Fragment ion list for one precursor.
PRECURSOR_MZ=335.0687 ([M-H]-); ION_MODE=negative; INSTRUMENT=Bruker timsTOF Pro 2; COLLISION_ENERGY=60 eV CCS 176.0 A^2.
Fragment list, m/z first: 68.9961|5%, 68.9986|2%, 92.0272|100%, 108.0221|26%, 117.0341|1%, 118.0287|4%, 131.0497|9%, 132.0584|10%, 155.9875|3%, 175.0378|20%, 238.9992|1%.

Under [M-H]-, neutral M equals 335.0687 + 1.0073 = 336.0760 Da.
Of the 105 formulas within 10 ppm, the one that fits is C13H15F3N2O3S (+1.3 ppm, RDBE 6).
Fragment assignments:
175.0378 C8H6F3O-, loss of C5H8N2O2S
92.0272 C6H4O-, loss of C7H10F3N2O2S
68.9961 CF3-, loss of C12H14N2O3S
Output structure O=S(=O)(NC1C2CNCC21)c1ccc(OCC(F)(F)F)cc1, formula C13H15F3N2O3S.
